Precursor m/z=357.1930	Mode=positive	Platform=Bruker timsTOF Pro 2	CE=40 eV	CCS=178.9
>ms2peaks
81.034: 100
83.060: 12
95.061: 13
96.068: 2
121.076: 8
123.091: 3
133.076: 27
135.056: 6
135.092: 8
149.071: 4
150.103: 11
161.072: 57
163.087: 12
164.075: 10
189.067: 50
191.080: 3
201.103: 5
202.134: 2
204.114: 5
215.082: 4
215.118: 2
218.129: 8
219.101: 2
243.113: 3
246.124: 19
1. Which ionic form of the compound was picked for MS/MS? [M+H]+
2. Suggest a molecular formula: C19H24N4O3
3. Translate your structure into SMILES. O=C(C1CCC(=O)N(C2CC2)C1c1nccn1C)N(C)Cc1ccco1
